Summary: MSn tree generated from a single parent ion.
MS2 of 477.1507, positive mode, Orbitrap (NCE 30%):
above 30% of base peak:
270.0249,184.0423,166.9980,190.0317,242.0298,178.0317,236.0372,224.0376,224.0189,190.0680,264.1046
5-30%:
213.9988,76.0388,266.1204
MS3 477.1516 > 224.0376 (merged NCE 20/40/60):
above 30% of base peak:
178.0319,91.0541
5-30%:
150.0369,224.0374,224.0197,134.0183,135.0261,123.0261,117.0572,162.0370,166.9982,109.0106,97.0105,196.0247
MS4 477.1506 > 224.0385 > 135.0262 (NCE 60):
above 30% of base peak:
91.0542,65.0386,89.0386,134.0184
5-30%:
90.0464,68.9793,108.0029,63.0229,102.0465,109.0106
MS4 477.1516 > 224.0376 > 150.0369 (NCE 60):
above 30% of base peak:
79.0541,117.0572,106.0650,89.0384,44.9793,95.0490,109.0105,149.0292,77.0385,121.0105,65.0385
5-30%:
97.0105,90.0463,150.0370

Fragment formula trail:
C23H29N2O5S2+ -(C13H19NO2S)-> C10H10NO3S+ -(C2H2O3)-> C8H8NS+
1. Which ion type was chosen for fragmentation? [M+H]+
2. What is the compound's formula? C23H28N2O5S2
3. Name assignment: Temocapril
4. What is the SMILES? CCOC(=O)C(CCc1ccccc1)NC1CSC(c2cccs2)CN(CC(=O)O)C1=O
